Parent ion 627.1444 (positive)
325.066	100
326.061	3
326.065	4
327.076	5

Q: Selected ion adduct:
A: [2M+Na]+
Q: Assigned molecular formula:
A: C14H13F3O4
Q: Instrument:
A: Bruker timsTOF Pro 2
Q: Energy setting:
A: 20 eV
Q: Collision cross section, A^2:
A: 241.4
